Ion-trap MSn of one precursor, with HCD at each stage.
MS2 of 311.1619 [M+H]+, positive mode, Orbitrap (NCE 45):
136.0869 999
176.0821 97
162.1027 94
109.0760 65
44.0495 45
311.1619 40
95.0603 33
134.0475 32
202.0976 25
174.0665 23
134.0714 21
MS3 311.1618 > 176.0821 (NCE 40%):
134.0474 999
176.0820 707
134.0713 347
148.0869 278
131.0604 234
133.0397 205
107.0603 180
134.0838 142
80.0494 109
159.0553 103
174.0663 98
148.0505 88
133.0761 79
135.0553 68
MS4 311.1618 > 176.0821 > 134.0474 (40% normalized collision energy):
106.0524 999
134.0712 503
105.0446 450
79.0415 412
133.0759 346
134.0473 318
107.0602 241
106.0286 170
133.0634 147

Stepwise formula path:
C16H19N6O+ -(C7H9N3)-> C9H10N3O+ -(C2H4N)-> C7H6N2O+
1. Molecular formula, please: C16H18N6O
2. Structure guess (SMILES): Cc1cncnc1N1CCN(c2cccc3[nH]c(=O)[nH]c23)CC1
